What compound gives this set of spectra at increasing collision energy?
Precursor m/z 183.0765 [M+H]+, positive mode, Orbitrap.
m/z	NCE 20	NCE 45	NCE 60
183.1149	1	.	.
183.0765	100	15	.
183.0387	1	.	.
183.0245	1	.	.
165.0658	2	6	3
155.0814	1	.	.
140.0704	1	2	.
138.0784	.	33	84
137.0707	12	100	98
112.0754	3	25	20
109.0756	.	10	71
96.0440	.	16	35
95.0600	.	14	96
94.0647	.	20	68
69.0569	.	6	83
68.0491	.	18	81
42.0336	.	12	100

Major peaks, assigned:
138.0784 C7H10N2O+, 137.0707 C7H9N2O+, 109.0756 C6H9N2+, 95.0600 C5H7N2+
Suggest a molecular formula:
C8H10N2O3
Deduced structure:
Cc1nc(=O)[nH]c(C)c1CC(=O)O
